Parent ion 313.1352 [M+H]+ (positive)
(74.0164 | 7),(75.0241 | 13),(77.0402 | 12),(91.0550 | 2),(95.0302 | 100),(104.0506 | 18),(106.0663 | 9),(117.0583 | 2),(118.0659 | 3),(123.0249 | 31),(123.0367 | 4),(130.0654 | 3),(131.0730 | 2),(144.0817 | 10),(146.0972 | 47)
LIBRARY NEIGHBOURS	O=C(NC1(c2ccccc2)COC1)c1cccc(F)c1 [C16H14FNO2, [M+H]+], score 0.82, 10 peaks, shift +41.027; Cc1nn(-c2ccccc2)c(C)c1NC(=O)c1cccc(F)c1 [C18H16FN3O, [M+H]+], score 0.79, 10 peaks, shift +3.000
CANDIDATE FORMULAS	C18H17FN2O2 (+1.7 ppm), C17H22ClFO2 (-4.2 ppm), C16H16F4N2 (+9.5 ppm); 39 CHNOPSFCl formulas within 10 ppm
FORMULA	C18H17FN2O2
FRAGMENTS	123.0249 C7H4FO+, 95.0302 C6H4F+
SMILES	O=C(NC1CCCN(c2ccccc2)C1=O)c1cccc(F)c1
NAME	3-fluoro-N-(2-oxo-1-phenylpiperidin-3-yl)benzamide
INSTRUMENT	Bruker timsTOF Pro 2
COLLISION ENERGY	60 eV
CCS	174.4
